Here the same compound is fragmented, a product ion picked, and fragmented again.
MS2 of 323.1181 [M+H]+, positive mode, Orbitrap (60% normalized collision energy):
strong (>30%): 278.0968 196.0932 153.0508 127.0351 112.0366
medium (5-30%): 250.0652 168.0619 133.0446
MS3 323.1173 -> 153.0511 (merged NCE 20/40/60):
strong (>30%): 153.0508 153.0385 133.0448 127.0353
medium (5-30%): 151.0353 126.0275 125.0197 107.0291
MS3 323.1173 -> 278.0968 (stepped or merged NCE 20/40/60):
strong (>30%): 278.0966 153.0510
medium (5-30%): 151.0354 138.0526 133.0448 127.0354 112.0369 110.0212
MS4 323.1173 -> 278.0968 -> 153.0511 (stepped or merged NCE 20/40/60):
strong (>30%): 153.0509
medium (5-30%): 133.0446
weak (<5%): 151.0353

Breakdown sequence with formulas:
C14H16F5N2O+ -(C5H9F3N2O)-> C9H7F2+
C14H16F5N2O+ -(CH3NO)-> C13H13F5N+ -(C4H6F3N)-> C9H7F2+
Formula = C14H15F5N2O
Smiles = NC1CCC(c2cccc(F)c2F)CN(CC(F)(F)F)C1=O
